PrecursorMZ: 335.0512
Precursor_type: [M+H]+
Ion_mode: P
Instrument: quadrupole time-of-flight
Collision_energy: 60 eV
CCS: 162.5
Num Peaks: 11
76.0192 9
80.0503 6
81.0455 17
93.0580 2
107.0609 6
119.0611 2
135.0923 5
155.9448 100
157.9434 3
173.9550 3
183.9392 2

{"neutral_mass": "334.0429", "precursor_ion": "C14H16BrN4O+", "fragments": "155.9448 C5H3BrN+; 107.0609 C6H7N2+; 81.0455 C4H5N2+; 80.0503 C5H6N+; 76.0192 C5H2N+", "formula": "C14H15BrN4O", "rdbe": "9", "groups": "amide, pyridine, piperidine, pyrazole, aryl bromide", "smiles": "O=C(c1ncccc1Br)N1CCCCC1c1cc[nH]n1"}
